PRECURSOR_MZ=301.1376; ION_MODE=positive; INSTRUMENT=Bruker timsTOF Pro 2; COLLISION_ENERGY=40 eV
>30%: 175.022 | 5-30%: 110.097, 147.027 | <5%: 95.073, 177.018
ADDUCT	[M+H]+
CANDIDATE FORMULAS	C17H20N2OS (+2.3 ppm), C12H15F3N6 (-2.4 ppm), C9H16F4N6O (-6.2 ppm), C9H17ClN10 (-7.6 ppm); 38 CHNOPSFCl formulas within 10 ppm
FORMULA	C17H20N2OS
FRAGMENTS	175.022 C10H7OS+; 147.027 C9H7S+; 110.097 C7H12N+
SMILES	Cc1c(C(=O)NC2CCN(C3CC3)C2)sc2ccccc12
NAME	N-(1-cyclopropylpyrrolidin-3-yl)-3-methyl-1-benzothiophene-2-carboxamide
